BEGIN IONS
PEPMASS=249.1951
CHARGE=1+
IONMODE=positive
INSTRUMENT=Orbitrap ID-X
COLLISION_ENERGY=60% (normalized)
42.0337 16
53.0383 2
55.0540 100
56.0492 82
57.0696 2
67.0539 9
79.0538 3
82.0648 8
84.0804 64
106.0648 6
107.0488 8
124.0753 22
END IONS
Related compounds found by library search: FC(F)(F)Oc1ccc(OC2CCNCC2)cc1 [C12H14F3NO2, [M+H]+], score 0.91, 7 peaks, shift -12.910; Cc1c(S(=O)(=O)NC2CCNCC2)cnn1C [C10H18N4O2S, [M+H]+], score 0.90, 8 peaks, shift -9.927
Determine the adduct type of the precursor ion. [M+H]+
MolecularFormula: C15H24N2O
Which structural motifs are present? secondary amine, aniline nitrogen, benzene ring, piperidine
Annotation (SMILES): c1(C2CCNCC2)cc(OC(C)C)c(N)cc1C
Proposed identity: 2-isopropoxy-5-methyl-4-(piperidin-4-yl)aniline
